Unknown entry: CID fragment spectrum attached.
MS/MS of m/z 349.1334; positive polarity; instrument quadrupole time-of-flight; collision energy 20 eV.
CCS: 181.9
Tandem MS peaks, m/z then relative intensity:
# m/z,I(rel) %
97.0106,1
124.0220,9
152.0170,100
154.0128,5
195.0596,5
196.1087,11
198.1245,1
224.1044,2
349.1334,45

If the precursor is [M+H]+, then M = 349.1334 - 1.0073 = 348.1261 Da.
Elemental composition C16H20N4O3S (+1.5 ppm, RDBE 9), picked from 86 formulas within 10 ppm.
Reading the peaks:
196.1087 C9H14N3O2+, loss of C7H7NOS
195.0596 C9H11N2OS+, loss of C7H10N2O2
152.0170 C7H6NOS+, loss of C9H15N3O2
124.0220 C6H6NS+, loss of C10H15N3O3
Identified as CC(C)c1nnc(C2CN(C(=O)c3scnc3C3CC3)CCO2)o1 (molecular formula C16H20N4O3S).
